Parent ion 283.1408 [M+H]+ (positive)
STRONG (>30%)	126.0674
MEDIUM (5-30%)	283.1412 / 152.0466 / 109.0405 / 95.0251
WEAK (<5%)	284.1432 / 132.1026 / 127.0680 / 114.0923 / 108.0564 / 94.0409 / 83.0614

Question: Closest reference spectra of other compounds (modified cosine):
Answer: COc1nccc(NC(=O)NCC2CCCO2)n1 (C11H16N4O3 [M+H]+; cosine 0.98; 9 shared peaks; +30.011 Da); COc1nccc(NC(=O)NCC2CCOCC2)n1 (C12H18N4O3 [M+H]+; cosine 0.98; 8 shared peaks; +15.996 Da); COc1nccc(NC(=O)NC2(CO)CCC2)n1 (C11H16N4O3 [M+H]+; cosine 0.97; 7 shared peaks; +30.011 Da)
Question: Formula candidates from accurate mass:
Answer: C12H18N4O4 (+2.5 ppm), C10H23N2O5P (-3.3 ppm), C10H23FN4S2 (-4.6 ppm), C7H19ClN8O2 (+5.6 ppm), C14H25Cl2F (+6.3 ppm); 21 CHNOPSFCl formulas within 10 ppm
Question: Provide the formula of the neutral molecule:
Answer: C12H18N4O4
Question: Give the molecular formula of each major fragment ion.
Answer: 152.0466 C6H6N3O2+; 126.0674 C5H8N3O+; 109.0405 C5H5N2O+; 95.0251 C4H3N2O+; 94.0409 C4H4N3+
Question: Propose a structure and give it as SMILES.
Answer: COc1nccc(NC(=O)NCC2(O)CCOCC2)n1
Question: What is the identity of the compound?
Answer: 1-[(4-hydroxyoxan-4-yl)methyl]-3-(2-methoxypyrimidin-4-yl)urea
Question: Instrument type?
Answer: Bruker timsTOF Pro 2
Question: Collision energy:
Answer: stepped 20/40/60 eV
Question: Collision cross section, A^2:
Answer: 167.8
